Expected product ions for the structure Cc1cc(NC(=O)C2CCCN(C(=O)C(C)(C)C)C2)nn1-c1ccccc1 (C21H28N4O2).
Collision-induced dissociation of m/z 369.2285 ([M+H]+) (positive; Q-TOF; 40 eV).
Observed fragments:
mz,intensity,formula
84.0819,9,C5H10N+
112.0768,16,C6H10NO+
157.0764,2,C10H9N2+
168.1396,41,C10H18NO+
174.1037,100,C10H12N3+
184.0882,17,C11H10N3+
186.1035,24,C11H12N3+
196.1338,18,C11H18NO2+
212.1191,3,C13H14N3+
224.1183,2,C14H14N3+
238.1347,4,C15H16N3+
240.1502,5,C15H18N3+
256.1446,3,C15H18N3O+
258.1608,6,C15H20N3O+
267.1612,47,C16H19N4+
285.1715,5,C16H21N4O+
